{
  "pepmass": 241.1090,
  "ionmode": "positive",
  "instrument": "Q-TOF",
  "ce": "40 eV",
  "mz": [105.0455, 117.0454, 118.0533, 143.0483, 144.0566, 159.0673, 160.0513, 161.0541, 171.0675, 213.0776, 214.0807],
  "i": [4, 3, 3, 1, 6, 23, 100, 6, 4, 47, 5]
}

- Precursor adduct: [M+H]+
- Top-ranked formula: C13H12N4O
- Exercise: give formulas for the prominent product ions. 213.0776 C11H9N4O+; 171.0675 C9H7N4+; 159.0673 C8H7N4+; 117.0454 C7H5N2+; 105.0455 C6H5N2+
- Which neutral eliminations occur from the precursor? C2H4 (ethylene) to 213.0776
- DBE: 10
- Proposed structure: c1cc(-c2noc(C3CCC3)n2)c2cc[nH]c2n1
